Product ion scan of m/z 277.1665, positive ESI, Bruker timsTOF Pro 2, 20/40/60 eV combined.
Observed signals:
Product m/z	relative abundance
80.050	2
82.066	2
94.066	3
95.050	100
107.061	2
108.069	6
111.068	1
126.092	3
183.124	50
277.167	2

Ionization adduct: [M+H]+. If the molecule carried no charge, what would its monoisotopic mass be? 276.1586. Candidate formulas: C14H20N4O2 (+2.2 ppm), C13H25ClN2O2 (-4.5 ppm), C13H24O6 (+7.0 ppm); 8 CHNOPSFCl formulas within 10 ppm. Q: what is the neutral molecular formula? C14H20N4O2. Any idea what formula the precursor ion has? C14H21N4O2+. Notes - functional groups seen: methoxy; tertiary amine; pyrrolidine; furan. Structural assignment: COC1CN(Cc2ccc(C)o2)CC1c1cn(C)nn1.
